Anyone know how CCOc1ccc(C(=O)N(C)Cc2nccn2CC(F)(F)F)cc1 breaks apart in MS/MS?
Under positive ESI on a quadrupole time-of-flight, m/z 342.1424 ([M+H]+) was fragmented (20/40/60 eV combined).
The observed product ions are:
93.0346 → 14,
121.0295 → 76 [C7H5O2+],
149.0604 → 100 [C9H9O2+],
163.0485 → 8 [C6H6F3N2+],
342.1437 → 17 [C16H19F3N3O2+]
